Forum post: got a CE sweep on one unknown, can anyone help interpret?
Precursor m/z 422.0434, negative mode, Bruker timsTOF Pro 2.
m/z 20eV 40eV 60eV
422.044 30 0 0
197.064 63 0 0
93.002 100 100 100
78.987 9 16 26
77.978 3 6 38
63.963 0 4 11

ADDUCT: [M-H]-
FORMULA: C19H22BrNO3S
SMILES: CC(NC(=O)CS(=O)(=O)CCCc1ccccc1)c1cccc(Br)c1
